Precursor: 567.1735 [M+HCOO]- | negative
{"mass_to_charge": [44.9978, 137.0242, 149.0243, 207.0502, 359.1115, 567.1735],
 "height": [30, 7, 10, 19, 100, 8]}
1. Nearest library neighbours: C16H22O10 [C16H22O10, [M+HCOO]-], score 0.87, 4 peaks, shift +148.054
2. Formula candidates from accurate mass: C18H34Cl2F2N6O3S (-1.0 ppm), C25H30O12 (+3.0 ppm), C19H34ClF6O5P (+3.1 ppm), C30H29F2O4P (-3.6 ppm); 235 CHNOPSFCl formulas within 5 ppm
3. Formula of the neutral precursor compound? C25H30O12
4. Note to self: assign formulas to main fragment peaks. 359.1115 C19H19O7-; 149.0243 C8H5O3-; 44.9978 CHO2-
5. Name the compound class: Tannins
6. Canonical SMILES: O(c1cc(OC(=O)c2c(C)cc(OC)cc2OC)cc(C)c1C(=O)OC)C1OC(CO)C(O)C(O)C1O
7. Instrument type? Orbitrap ID-X
8. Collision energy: stepped or merged NCE 15/20/60
